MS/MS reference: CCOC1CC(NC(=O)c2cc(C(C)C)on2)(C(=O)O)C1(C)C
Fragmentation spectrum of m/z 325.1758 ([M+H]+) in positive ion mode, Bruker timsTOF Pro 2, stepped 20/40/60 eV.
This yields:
# INTENSE [30-100%]
279.1706 [C15H23N2O3+], 138.0560 [C7H8NO2+]
# MODERATE [5-30%]
261.1240 [C14H17N2O3+], 233.1291 [C13H17N2O2+], 207.0822, 205.1344 [C12H17N2O+], 125.0969 [C8H13O+], 122.0609 [C7H8NO+], 97.0655 [C6H9O+]
# FAINT [0-5%]
325.1765 [C16H25N2O5+], 307.1659 [C16H23N2O4+], 225.0874 [C10H13N2O4+], 156.0678, 155.0823 [C7H11N2O2+], 96.0812 [C6H10N+], 94.0655 [C6H8N+], 83.0498 [C5H7O+], 79.0550 [C6H7+], 77.0390 [C6H5+]
CCS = 178.4
